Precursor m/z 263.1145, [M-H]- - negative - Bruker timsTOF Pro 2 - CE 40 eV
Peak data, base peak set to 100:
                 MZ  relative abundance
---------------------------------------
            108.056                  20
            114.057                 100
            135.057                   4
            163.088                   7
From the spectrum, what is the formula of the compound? C12H16N4O3. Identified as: (2R)-1-[2-(4-cyclopropyl-1H-1,2,3-triazol-1-yl)acetyl]pyrrolidine-2-carboxylic acid. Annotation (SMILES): O=C(O)C1CCCN1C(=O)Cn1cc(C2CC2)nn1.
